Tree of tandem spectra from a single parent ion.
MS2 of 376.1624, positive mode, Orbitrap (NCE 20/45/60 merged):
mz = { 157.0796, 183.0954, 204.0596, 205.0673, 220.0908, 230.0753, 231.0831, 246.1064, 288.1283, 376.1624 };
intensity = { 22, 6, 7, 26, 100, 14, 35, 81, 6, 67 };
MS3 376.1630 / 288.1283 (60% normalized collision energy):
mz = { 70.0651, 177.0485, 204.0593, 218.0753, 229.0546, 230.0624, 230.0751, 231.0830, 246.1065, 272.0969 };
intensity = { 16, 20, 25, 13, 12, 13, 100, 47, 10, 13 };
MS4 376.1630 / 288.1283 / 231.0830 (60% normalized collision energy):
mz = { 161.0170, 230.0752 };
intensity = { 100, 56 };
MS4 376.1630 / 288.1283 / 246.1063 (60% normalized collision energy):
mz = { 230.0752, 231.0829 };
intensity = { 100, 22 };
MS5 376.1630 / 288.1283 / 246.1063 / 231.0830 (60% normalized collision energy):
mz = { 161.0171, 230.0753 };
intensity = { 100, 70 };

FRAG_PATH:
C18H26N5S2+, minus C4H8S gives C14H18N5S+, minus C2H5N2 gives C12H13N3S+
C18H26N5S2+, minus C4H8S gives C14H18N5S+, minus CH2N2 gives C13H16N3S+, minus CH3 gives C12H13N3S+
1. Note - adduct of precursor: [M+H]+
2. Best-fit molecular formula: C18H25N5S2
3. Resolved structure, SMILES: CC(C)c1cc2c(N3CCN(C4=NCC(C)(C)S4)CC3)ncnc2s1
4. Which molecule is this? MI-3
